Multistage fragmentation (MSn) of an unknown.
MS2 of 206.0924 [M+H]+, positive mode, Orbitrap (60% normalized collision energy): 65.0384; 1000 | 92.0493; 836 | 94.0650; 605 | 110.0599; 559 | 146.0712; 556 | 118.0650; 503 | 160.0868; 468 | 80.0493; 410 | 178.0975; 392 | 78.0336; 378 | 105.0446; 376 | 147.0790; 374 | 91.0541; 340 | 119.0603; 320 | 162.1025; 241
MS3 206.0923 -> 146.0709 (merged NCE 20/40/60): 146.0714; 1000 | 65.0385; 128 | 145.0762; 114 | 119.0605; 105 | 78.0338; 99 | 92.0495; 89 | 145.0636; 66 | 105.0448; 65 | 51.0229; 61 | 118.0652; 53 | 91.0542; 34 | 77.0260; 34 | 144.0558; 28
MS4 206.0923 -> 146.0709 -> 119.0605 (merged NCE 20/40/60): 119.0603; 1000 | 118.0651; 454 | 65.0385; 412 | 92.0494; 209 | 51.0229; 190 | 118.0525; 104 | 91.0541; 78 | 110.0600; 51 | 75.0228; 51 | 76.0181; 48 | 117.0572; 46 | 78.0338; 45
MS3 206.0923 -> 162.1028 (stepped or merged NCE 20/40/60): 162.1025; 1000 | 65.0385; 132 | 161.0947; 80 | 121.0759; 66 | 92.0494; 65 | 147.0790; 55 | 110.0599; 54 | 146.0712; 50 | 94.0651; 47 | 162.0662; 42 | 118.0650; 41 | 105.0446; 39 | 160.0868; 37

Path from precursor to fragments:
C10H12N3O2+ -(C2H4O2)-> C8H8N3+ -(CHN)-> C7H7N2+
C10H12N3O2+ -(CO2)-> C9H12N3+
{"formula": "C10H11N3O2", "smiles": "Cc1cc(C(=O)O)c2c(C)nn(C)c2n1"}
